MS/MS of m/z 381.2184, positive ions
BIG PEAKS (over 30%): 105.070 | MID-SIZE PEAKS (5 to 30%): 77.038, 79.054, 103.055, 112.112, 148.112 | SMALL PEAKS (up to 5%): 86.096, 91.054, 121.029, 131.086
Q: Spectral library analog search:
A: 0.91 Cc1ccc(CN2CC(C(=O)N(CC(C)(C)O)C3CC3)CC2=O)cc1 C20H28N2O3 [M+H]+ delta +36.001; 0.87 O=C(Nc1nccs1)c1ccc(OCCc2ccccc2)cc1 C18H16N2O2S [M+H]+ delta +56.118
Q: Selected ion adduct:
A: [M+H]+
Q: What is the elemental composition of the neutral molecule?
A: C23H28N2O3
Q: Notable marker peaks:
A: 77.038 = phenyl
Q: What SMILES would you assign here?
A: CC(Oc1ccccc1C(=O)N1CCCCC1)C(=O)NCCc1ccccc1
Q: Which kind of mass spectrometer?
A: Bruker timsTOF Pro 2
Q: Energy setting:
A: 60 eV
Q: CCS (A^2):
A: 194.5
